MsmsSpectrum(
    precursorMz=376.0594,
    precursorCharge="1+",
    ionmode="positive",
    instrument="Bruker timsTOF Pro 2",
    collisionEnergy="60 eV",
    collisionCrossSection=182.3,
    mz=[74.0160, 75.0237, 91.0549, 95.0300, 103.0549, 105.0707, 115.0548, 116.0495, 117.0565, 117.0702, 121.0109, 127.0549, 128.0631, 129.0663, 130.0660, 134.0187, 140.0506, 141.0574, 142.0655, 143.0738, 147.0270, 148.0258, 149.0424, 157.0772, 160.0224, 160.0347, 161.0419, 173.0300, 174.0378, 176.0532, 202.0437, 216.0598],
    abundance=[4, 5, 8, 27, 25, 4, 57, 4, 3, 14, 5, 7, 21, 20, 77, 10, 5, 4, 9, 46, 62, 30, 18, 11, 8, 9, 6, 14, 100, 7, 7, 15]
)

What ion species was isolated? [M+H]+
Identify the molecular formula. C17H14FN3O2S2
Structure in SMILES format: O=S(=O)(Nc1nnc(C2(c3ccccc3)CC2)s1)c1ccccc1F
